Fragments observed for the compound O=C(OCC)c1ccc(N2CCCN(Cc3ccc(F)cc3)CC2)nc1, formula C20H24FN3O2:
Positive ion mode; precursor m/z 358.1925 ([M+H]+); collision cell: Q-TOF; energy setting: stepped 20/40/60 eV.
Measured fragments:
358.193(632) 207.114(486) 179.082(385) 166.103(152) 165.067(42) 151.051(278) 109.045(999) 83.030(69)
